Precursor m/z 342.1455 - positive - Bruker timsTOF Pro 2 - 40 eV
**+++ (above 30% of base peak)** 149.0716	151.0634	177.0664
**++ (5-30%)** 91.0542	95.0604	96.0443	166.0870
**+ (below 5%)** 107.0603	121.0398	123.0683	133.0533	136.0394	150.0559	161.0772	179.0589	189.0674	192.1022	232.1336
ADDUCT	[M+H]+
FORMULA	C18H19N3O4
SMILES	COc1ccc(N2CC(C(=O)Nc3ccncc3)CC2=O)c(OC)c1
